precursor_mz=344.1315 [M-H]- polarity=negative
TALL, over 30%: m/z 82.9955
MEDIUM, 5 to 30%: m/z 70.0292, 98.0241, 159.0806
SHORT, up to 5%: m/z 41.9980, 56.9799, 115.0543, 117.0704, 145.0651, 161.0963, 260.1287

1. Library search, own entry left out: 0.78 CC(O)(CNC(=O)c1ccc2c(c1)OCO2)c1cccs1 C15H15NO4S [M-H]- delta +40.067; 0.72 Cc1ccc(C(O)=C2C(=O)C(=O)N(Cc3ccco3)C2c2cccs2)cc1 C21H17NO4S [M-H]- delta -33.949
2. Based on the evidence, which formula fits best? C19H23NO3S
3. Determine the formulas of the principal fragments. 159.0806 C11H11O-; 98.0241 C4H4NO2-; 82.9955 C4H3S-
4. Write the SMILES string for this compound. CC(O)(CNC(=O)C1(c2ccccc2)CCOCC1)c1cccs1
5. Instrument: Orbitrap ID-X
6. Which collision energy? 60% (normalized)
